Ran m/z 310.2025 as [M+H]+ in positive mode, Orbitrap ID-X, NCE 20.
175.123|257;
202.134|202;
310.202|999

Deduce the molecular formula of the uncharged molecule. C18H23N5
What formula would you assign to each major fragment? 202.134 C12H16N3+; 175.123 C11H15N2+
What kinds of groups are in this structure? tertiary amine; pyridine; piperidine; pyrimidine
SMILES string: C1(Nc2ncnc3c2CCC3)CCCN(Cc2ccccn2)C1
What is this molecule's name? N-{5H,6H,7H-CYCLOPENTA[D]PYRIMIDIN-4-YL}-1-[(PYRIDIN-2-YL)METHYL]PIPERIDIN-3-AMINE
